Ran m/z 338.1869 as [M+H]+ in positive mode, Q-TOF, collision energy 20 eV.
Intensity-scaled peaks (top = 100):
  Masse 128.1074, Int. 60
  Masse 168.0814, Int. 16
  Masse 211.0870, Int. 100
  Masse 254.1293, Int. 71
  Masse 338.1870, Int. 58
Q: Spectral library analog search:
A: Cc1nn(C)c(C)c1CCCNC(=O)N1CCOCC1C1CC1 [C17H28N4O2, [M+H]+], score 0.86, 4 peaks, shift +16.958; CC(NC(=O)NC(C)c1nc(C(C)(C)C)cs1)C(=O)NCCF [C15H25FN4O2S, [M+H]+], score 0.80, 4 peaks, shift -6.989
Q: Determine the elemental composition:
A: C20H23N3O2
Q: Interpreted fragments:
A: 254.1293 C15H16N3O+, 211.0870 C13H11N2O+, 168.0814 C12H10N+, 128.1074 C7H14NO+
Q: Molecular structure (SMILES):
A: O=C(NCc1cccc(-c2ccccn2)c1)N1CCOCC1C1CC1
